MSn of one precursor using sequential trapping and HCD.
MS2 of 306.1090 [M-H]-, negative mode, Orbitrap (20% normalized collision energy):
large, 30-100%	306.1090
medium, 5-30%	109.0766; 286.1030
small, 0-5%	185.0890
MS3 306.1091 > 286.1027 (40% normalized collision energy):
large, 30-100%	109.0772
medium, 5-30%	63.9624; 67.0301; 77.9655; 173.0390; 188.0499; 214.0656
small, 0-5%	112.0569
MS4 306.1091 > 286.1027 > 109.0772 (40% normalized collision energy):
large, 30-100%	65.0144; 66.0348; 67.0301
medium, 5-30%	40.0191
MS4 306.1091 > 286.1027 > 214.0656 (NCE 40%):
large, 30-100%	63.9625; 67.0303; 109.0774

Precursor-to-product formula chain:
C12H18F2N3O2S- -(FH)-> C12H17FN3O2S- -(C6H8FNO2S)-> C6H9N2-
C12H18F2N3O2S- -(FH)-> C12H17FN3O2S- -(C4H5F)-> C8H12N3O2S-
formula: C12H19F2N3O2S
smiles: CC(C)n1cc(S(=O)(=O)NC2CCC(F)(F)CC2)cn1
